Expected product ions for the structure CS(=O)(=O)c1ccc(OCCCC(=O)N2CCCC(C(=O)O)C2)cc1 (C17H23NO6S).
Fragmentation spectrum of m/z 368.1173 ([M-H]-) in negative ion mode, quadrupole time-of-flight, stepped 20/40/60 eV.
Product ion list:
92.0259 10
108.0210 16
128.0716 18
155.9886 24
171.0124 100
368.1175 39
CCS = 194.6
